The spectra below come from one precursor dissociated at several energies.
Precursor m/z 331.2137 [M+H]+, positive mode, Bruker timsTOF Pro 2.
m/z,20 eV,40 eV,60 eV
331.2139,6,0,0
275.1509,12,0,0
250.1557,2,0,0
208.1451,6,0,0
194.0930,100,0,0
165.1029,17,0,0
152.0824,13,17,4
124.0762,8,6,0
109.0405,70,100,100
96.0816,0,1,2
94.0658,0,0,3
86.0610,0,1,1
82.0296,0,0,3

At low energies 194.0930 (C9H12N3O2+) dominates the spectrum; 109.0405 (C5H5N2O+) does so at high energies.
{"fragments": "275.1509 C14H19N4O2+; 194.0930 C9H12N3O2+; 165.1029 C9H13N2O+; 152.0824 C7H10N3O+; 109.0405 C5H5N2O+", "formula": "C18H26N4O2", "smiles": "Cc1c(C(=O)N2CCOCC2c2cccn2C)cnn1C(C)(C)C", "name": "4-(1-tert-butyl-5-methyl-1H-pyrazole-4-carbonyl)-3-(1-methyl-1H-pyrrol-2-yl)morpholine"}
